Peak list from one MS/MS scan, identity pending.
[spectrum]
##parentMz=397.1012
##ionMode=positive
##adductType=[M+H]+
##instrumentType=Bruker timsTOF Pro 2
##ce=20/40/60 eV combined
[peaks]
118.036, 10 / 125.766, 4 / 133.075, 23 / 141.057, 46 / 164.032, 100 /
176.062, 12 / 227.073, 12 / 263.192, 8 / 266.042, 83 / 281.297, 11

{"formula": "C18H15F3N2O5", "smiles": "O=C(O)C1CN(C(=O)c2ccc(Oc3ccc(C(F)(F)F)cn3)cc2)CCO1"}
